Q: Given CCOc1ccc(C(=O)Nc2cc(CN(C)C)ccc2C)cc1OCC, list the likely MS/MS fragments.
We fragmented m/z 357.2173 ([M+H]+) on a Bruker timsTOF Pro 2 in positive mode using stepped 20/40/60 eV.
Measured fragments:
    peak_mz:81.034 height:6
    peak_mz:109.029 height:20
    peak_mz:137.024 height:69
    peak_mz:163.039 height:3 ion:C9H7O3+
    peak_mz:165.055 height:61 ion:C9H9O3+
    peak_mz:193.086 height:100 ion:C11H13O3+
    peak_mz:284.128 height:5 ion:C17H18NO3+
    peak_mz:312.159 height:41 ion:C19H22NO3+
    peak_mz:314.172 height:3
    peak_mz:357.218 height:27 ion:C21H29N2O3+
